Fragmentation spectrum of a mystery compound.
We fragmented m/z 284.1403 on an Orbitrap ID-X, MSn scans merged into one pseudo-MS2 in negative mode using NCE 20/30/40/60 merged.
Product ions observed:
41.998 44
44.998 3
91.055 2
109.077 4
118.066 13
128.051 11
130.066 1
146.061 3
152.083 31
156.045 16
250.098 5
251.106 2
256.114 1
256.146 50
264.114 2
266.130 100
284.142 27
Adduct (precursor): [M-H]-
What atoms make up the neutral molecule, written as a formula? C16H19N3O2
Translate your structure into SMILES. N(C(=O)c1cn(C)nc1CC)C1c2ccccc2CC1O
